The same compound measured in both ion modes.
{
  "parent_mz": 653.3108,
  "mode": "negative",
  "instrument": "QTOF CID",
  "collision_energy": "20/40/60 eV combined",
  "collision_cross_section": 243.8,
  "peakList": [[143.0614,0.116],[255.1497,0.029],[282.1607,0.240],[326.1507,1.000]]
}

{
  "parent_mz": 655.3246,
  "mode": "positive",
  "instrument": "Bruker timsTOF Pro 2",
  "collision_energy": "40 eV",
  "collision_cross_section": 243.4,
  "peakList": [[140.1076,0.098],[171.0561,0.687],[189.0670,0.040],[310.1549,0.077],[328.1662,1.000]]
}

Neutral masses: 327.1590 from 653.3108 as [2M-H]-; 327.1587 from 655.3246 as [2M+H]+.
1. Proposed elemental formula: C18H21N3O3
2. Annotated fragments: from the [2M+H]+ precursor, 328.1662 C18H22N3O3+, 310.1549 C18H20N3O2+, 171.0561 C10H7N2O+, 140.1076 C8H14NO+
3. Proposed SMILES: O=C(O)CCC1CCCCN1C(=O)c1cccc(-n2cccn2)c1
